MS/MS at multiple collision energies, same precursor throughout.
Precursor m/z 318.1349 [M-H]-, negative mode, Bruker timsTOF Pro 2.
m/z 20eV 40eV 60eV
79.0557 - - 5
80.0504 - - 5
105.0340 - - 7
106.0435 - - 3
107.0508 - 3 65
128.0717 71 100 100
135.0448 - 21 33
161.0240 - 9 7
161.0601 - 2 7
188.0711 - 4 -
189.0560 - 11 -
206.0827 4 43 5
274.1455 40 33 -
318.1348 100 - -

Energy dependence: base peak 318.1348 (C17H20NO5-) at low CE -> 128.0717 (C6H10NO2-) at high CE.
- What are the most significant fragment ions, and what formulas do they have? 274.1455 C16H20NO3-, 206.0827 C11H12NO3-, 189.0560 C11H9O3-, 135.0448 C8H7O2-, 128.0717 C6H10NO2-, 107.0508 C7H7O-
- Which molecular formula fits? C17H21NO5
- Structure, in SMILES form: O=C(O)C1CCCN(C(=O)CCc2ccc3c(c2)OCCO3)C1
